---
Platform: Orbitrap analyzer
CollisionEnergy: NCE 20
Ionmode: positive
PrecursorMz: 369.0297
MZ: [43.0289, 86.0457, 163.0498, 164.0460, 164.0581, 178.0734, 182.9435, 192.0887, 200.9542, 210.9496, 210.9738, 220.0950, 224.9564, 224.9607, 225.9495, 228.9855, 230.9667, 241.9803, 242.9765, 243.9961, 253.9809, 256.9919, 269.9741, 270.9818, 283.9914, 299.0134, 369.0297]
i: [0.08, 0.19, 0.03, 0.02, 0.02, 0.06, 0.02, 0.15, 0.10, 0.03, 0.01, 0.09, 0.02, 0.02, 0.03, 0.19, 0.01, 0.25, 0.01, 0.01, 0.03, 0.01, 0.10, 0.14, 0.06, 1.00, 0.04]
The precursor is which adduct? [M+H]+. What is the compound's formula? C12H13BrN6O3. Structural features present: ester; aniline nitrogen; benzene ring; aryl bromide. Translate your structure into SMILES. Brc1cc(OC(C)=O)c(OCC)cc1C=Nn1nnnc1N.
